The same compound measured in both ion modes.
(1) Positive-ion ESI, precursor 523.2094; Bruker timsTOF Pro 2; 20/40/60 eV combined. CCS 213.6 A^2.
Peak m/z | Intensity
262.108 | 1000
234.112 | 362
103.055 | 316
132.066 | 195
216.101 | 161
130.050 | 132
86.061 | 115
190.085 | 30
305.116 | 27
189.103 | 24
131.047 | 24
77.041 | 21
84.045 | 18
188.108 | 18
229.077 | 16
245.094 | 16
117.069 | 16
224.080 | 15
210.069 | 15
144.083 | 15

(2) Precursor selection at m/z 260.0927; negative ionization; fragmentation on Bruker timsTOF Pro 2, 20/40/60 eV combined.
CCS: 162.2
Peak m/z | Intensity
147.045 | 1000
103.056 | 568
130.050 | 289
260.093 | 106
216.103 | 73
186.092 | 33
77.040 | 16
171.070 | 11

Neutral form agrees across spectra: 261.1011 from 523.2094 as [2M+H]+; 261.1000 from 260.0927 as [M-H]-.
1. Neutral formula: C14H15NO4
2. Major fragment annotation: from the [2M+H]+ precursor, 262.108 C14H16NO4+; 234.112 C13H16NO3+; 216.101 C13H14NO2+; 132.066 C5H10NO3+; 103.055 C8H7+
3. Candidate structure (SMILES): O=C(O)C1COCCN1C(=O)C1Cc2ccccc21
